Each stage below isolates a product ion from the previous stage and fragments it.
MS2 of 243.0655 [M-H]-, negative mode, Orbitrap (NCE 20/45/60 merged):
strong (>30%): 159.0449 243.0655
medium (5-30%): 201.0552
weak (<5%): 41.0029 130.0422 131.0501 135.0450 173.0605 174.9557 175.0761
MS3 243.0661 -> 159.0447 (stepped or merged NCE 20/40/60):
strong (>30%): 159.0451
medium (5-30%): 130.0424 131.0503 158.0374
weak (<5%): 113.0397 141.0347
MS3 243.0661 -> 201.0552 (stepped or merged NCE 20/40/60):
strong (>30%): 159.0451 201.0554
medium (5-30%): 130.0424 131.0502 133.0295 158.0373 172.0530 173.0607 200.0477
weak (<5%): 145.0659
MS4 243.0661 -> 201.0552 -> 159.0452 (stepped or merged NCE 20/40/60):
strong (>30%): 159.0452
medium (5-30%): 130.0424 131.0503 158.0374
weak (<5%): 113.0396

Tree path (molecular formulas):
C14H11O4- -(C2H2O)-> C12H9O3- -(C2H2O)-> C10H7O2-
formula: C14H12O4
smiles: Oc1cc(O)cc(C=Cc2ccc(O)c(O)c2)c1
name: piceatannol
